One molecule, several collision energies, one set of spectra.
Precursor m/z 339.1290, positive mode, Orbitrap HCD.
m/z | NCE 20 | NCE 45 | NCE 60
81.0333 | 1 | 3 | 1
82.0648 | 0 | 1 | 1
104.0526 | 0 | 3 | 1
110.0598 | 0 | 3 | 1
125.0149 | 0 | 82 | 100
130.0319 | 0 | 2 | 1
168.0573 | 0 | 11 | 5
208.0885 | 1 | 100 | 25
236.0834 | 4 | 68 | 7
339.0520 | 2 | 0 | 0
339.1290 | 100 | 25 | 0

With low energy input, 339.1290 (C17H24ClN2OS+) is the prominent product ion; with high energy input, 125.0149 (C7H6Cl+) is.
1. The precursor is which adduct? [M+H]+
2. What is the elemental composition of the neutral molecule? C17H23ClN2OS
3. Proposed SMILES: O=C(C1CCCN(Cc2ccccc2Cl)C1)N1CCSCC1
